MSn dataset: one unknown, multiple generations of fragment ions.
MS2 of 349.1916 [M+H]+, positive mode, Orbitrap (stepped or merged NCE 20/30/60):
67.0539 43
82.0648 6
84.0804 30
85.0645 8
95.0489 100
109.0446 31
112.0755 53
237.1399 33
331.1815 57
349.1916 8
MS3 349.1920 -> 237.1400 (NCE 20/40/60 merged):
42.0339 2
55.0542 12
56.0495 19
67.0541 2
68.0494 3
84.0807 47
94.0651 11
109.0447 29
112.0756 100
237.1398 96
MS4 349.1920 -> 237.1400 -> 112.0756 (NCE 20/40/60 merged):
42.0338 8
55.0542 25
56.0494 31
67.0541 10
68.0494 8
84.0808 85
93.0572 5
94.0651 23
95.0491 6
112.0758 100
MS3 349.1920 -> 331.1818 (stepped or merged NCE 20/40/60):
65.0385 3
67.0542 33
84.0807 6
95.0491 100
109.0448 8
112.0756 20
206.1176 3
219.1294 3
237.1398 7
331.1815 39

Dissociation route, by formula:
C19H26FN2O3+ -(C6H8O2)-> C13H18FN2O+ -(C7H8FN)-> C6H10NO+
C19H26FN2O3+ -(H2O)-> C19H24FN2O2+
Formula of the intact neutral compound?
C19H25FN2O3
Candidate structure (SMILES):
O=C(NCc1ccc(F)cc1)C1CCN(C(=O)C2(O)CCCC2)CC1
